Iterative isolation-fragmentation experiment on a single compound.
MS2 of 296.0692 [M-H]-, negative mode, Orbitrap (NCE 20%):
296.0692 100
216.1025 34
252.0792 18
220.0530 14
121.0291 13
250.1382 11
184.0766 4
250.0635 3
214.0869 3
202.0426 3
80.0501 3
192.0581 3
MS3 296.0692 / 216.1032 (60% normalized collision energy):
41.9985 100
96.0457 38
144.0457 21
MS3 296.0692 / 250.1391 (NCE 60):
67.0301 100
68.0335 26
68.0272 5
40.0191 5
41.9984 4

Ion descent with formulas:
C14H15ClNO4-, minus CHClO2 gives C13H14NO2-
FORMULA	C14H16ClNO4
SMILES	COC1CCN(C(=O)c2ccc(C(=O)O)cc2Cl)CC1
